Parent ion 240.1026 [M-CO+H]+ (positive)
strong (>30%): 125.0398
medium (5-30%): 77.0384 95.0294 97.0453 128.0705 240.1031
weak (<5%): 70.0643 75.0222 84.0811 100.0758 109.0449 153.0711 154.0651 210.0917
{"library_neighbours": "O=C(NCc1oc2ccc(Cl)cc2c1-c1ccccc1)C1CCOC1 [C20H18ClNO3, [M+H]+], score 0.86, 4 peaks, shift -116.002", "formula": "C13H14FNO4", "precursor_ion": "C12H15FNO3+", "diagnostic_ions": "77.0384 = phenyl", "smiles": "C(=O)(O)CN(C(=O)COc1ccccc1F)C1CC1", "instrument": "Bruker timsTOF Pro 2", "collision_energy": "20 eV", "ccs": "149.1"}
